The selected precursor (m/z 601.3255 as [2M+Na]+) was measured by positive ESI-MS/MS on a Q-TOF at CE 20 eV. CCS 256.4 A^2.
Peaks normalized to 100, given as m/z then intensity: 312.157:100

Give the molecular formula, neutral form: C17H23NO3. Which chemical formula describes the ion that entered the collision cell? C34H46N2NaO6+.
